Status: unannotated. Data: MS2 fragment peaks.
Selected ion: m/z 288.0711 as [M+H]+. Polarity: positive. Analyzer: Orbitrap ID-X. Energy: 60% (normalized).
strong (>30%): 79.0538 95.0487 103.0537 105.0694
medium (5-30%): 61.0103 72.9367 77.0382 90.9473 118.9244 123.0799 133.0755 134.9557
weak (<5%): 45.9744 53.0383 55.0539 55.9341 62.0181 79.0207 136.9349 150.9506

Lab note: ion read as [M+H]+, so M = 288.0711 - 1.0073 = 287.0638 Da.
18 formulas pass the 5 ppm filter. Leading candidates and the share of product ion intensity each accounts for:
C12H12ClF2N3O +0.4 ppm, 84%
C7H9F4N5O3 -1.1 ppm, 84%
C12H14FNO4S +3.7 ppm, 88%
C12H17NO3S2 -4.0 ppm, 91%
C10H11F2N5OS -4.9 ppm, 90%
Coverage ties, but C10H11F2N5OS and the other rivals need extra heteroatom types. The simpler C12H17NO3S2 is right (-4.0 ppm; RDBE 5).
Observed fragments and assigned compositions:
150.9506 C3H3O3S2+, loss of C9H15N
105.0694 C8H9+, loss of C4H9NO3S2
103.0537 C8H7+, loss of C4H11NO3S2
79.0538 C6H7+, loss of C6H11NO3S2
77.0382 C6H5+, loss of C6H13NO3S2; phenyl
55.0539 C4H7+, loss of C8H11NO3S2
Q: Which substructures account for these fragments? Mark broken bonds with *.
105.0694 *c1cccc(CC)c1
103.0537 *c1cccc(CC)c1
79.0538 *c1cccc(*)c1
77.0382 *c1cccc(*)c1
Annotation: CCc1cccc(S(=O)(=O)N=S2(=O)CCCC2)c1, C12H17NO3S2
